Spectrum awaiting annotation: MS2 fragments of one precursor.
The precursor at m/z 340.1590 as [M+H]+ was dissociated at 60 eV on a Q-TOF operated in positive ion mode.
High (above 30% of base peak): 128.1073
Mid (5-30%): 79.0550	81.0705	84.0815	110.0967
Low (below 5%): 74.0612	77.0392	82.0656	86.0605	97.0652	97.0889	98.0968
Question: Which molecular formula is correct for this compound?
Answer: C15H19F2N5O2
Question: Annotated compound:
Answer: [1-({1-[4-(difluoromethoxy)phenyl]-1H-1,2,3,4-tetrazol-5-yl}methyl)piperidin-2-yl]methanol
Question: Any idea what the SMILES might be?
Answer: c1cc(OC(F)F)ccc1-n1nnnc1CN1CCCCC1CO
